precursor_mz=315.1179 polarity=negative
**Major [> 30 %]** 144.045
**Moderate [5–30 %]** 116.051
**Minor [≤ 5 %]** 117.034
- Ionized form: [M-H]-
- Identify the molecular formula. C17H20N2O2S
- Any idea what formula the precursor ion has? C17H19N2O2S-
- Peak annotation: 144.045 C9H6NO-; 116.051 C8H6N-
- Structure, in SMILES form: CCSC1CCCC1NC(=O)c1cc2ccccc2c(=O)[nH]1
- MS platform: Bruker timsTOF Pro 2
- CE: 60 eV
- Collision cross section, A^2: 178.7
